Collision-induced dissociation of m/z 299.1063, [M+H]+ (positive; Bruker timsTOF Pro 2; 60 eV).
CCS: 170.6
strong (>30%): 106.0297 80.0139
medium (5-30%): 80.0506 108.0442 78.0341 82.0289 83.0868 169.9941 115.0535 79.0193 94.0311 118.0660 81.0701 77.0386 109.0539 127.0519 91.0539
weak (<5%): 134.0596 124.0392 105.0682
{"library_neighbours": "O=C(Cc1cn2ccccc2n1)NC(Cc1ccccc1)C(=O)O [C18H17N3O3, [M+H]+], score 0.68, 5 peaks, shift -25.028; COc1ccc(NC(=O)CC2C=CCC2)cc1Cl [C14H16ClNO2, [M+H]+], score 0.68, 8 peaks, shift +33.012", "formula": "C13H18N2O4S", "smiles": "c1c(NC(=O)C(C)CC(=C)C)ccc(O)c1S(N)(=O)=O"}
